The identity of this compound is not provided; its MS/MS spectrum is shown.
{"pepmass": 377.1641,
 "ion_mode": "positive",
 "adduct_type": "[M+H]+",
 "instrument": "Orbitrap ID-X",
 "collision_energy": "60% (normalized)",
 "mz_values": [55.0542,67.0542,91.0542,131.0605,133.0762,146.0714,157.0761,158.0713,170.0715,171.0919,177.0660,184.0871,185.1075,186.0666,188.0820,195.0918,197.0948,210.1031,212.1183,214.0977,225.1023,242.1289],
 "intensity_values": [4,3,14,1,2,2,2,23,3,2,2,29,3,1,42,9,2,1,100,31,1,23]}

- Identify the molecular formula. C18H24N4O3S
- Detected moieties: aniline nitrogen, nitrile, sulfonamide, pyridine, piperidine
- 2D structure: CN(C1CCCN(c2nc3c(cc2C#N)COCC3)C1)S(=O)(=O)C1CC1
